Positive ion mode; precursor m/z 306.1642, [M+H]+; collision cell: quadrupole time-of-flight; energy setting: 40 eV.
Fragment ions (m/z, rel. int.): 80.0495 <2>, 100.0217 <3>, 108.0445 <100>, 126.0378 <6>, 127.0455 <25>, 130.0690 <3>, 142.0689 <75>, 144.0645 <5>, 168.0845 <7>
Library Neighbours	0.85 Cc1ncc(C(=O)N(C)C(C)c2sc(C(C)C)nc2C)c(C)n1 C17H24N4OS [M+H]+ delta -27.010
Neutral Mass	305.1562
Candidate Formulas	C16H23N3OS (+2.4 ppm), C21H20FN (-3.5 ppm), C11H23F4N3S (+6.7 ppm), C18H24ClNO (+7.5 ppm); 23 CHNOPSFCl formulas within 10 ppm
Formula	C16H23N3OS
Precursor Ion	C16H24N3OS+
Smiles	Cc1nc(C(C)C)sc1C(C)N(C)C(=O)c1cc[nH]c1C
Name	N,2-dimethyl-N-{1-[4-methyl-2-(propan-2-yl)-1,3-thiazol-5-yl]ethyl}-1H-pyrrole-3-carboxamide
